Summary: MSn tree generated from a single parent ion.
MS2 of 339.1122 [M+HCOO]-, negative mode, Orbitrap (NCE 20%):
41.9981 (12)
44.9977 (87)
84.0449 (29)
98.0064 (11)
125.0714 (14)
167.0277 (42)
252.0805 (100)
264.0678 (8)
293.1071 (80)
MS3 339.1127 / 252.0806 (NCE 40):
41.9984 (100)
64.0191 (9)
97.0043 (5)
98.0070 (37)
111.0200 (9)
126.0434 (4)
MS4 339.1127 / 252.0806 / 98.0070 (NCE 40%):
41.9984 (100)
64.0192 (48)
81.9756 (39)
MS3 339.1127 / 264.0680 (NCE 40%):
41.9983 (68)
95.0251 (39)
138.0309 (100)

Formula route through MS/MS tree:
C14H19N4O4S-, minus C3H7O2 gives C11H12N4O2S-
Q: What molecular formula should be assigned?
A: C13H18N4O2S
Q: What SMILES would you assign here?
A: o1nc(C)c(NC(=O)NC(C)c2ncc(C)s2)c1CC
